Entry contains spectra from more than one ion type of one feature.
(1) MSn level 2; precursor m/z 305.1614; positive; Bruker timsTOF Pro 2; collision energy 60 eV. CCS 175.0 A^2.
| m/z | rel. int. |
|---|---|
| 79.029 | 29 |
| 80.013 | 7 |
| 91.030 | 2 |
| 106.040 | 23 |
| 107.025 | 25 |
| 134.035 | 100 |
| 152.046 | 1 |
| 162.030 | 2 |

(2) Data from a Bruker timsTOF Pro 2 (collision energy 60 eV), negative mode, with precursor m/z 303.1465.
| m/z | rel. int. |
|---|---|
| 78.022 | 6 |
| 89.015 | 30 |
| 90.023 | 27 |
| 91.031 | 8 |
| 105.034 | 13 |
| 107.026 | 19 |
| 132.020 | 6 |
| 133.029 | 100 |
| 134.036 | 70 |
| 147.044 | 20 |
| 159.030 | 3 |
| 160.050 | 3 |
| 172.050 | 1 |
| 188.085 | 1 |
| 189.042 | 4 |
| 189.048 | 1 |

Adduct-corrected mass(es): 304.1541 from 305.1614 as [M+H]+, 304.1538 from 303.1465 as [M-H]-.
{"formula": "C15H20N4O3", "fragments": "from the [M+H]+ precursor, 134.035 C6H4N3O+; 106.040 C5H4N3+", "smiles": "CCC1CN(C(=O)c2ccc3[nH]c(=O)[nH]c3n2)CC(CC)O1", "name": "5-(2,6-diethylmorpholine-4-carbonyl)-1H,2H,3H-imidazo[4,5-b]pyridin-2-one"}
